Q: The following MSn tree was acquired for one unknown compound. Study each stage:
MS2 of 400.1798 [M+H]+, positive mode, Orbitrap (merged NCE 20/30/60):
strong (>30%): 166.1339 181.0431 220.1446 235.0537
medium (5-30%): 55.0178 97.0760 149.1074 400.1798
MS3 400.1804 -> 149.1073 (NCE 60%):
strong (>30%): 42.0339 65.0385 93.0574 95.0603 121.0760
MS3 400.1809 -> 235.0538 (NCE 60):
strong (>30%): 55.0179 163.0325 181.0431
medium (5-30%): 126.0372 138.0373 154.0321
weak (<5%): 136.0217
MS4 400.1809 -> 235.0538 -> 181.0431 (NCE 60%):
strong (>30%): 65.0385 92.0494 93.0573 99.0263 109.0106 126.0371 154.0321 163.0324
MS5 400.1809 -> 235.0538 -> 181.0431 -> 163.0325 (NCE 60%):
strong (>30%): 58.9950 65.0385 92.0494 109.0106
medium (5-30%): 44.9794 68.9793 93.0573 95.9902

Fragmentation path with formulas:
C20H26N5O2S+ -(C11H13N3O2S)-> C9H13N2+
C20H26N5O2S+ -(C9H15N3)-> C11H11N2O2S+ -(C3H2O)-> C8H9N2OS+ -(H2O)-> C8H7N2S+
Formula: C20H25N5O2S
Name: 5,6-dimethyl-3-{3-[3-(3-methyl-1H-pyrazol-5-yl)piperidin-1-yl]-3-oxopropyl}-3H,4H-thieno[2,3-d]pyrimidin-4-one
Smiles: Cc1cc(C2CCCN(C(=O)CCn3cnc4sc(C)c(C)c4c3=O)C2)n[nH]1
